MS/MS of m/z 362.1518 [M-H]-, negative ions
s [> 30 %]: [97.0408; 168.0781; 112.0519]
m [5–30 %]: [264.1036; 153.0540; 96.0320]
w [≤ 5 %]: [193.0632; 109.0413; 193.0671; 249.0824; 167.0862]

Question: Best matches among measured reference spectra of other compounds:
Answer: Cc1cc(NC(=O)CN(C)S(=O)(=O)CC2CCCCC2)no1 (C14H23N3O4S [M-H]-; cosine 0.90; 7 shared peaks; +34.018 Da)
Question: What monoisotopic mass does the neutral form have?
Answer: 363.1583
Question: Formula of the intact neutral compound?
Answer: C21H21N3O3
Question: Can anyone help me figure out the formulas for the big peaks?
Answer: 264.1036 C17H14NO2-, 168.0781 C7H10N3O2-, 97.0408 C4H5N2O-
Question: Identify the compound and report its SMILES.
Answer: Cc1cc(NC(=O)CN(C)C(=O)Cc2ccc(-c3ccccc3)cc2)no1
Question: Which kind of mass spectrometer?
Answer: Bruker timsTOF Pro 2
Question: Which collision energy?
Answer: 40 eV
Question: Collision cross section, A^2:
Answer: 197.7
